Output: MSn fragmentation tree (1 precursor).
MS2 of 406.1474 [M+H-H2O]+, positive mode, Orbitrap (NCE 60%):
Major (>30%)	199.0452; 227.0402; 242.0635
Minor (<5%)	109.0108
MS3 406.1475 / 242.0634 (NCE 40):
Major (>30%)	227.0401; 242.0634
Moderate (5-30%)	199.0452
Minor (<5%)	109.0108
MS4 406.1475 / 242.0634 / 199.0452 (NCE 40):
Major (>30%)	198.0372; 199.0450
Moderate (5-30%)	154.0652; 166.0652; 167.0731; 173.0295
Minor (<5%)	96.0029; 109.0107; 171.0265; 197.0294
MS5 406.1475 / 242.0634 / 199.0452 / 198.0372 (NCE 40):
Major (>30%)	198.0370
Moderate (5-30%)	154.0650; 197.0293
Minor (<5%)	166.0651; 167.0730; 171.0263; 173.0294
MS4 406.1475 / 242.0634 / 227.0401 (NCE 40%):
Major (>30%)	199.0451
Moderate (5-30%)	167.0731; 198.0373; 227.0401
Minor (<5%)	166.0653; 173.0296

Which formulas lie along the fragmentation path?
C24H24NO3S+, minus C10H12O2 gives C14H12NOS+, minus C2H3O gives C12H9NS+, minus H gives C12H8NS+
C24H24NO3S+, minus C10H12O2 gives C14H12NOS+, minus CH3 gives C13H9NOS+
Formula: C24H25NO4S
Smiles: C(C(=O)c1ccc(OC)cc1)C(Sc1ccccc1N)c1ccc(OC)c(OC)c1
